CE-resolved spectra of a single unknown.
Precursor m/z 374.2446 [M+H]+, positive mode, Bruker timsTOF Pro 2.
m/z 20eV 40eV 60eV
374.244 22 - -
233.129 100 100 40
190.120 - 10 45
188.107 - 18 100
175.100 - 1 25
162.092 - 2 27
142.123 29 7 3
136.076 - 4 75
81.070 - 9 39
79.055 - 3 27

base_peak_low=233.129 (C13H17N2O2+); base_peak_high=188.107 (C12H14NO+)
Fragments: 233.129 C13H17N2O2+; 188.107 C12H14NO+; 175.100 C11H13NO+; 162.092 C10H12NO+; 142.123 C8H16NO+; 136.076 C8H10NO+; 81.070 C6H9+; 79.055 C6H7+
Formula: C21H31N3O3
Smiles: COc1cccc(N2CCC(CNC(=O)N3CCOCC4(CCC4)C3)C2)c1
Name: N-{[1-(3-methoxyphenyl)pyrrolidin-3-yl]methyl}-6-oxa-9-azaspiro[3.6]decane-9-carboxamide
